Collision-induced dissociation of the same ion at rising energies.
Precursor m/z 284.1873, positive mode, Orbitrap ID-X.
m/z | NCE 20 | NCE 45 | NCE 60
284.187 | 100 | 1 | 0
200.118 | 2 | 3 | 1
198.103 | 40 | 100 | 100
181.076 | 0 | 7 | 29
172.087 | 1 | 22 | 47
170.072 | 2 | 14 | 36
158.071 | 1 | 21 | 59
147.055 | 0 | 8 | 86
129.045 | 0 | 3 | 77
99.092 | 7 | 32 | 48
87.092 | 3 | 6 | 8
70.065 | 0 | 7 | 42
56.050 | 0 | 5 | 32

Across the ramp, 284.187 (C16H22N5+) is the base peak at the low end and 198.103 (C12H12N3+) at the high end.
1. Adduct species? [M+H]+
2. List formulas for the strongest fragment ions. 198.103 C12H12N3+; 181.076 C12H9N2+; 172.087 C10H10N3+; 170.072 C10H8N3+; 158.071 C9H8N3+; 129.045 C8H5N2+; 99.092 C5H11N2+; 70.065 C4H8N+
3. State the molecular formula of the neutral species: C16H21N5
4. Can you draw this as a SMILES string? c1ccc2nc(N3CCC(N4CCNCC4)C3)cnc2c1
